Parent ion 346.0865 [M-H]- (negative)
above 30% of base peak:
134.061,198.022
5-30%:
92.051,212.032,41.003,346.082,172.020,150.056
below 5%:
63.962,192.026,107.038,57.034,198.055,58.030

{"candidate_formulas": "C16H17N3O4S (-0.6 ppm), C13H21ClF3NO2S (+1.2 ppm), C17H18NO5P (+4.4 ppm); 43 CHNOPSFCl formulas within 5 ppm", "formula": "C16H17N3O4S", "smiles": "CC(=O)Nc1ccc(S(=O)(=O)NNC(=O)c2cccc(C)c2)cc1", "instrument": "Orbitrap ID-X, MSn scans merged into one pseudo-MS2", "collision_energy": "stepped or merged NCE 20/30/40/60"}
